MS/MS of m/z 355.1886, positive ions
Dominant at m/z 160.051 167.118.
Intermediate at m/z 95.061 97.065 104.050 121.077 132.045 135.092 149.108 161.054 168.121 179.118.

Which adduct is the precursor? [M+H]+. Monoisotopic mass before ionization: 354.1804. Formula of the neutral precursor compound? C18H22N6O2. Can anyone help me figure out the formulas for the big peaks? 179.118 C10H15N2O+; 167.118 C9H15N2O+; 160.051 C8H6N3O+. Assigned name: 1-methyl-N-{[(2R,3S)-2-(1-methyl-1H-pyrazol-5-yl)oxan-3-yl]methyl}-1H-1,2,3-benzotriazole-6-carboxamide. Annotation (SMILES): Cn1nccc1C1OCCCC1CNC(=O)c1ccc2nnn(C)c2c1. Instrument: Bruker timsTOF Pro 2. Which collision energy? 40 eV. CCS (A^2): 190.4.
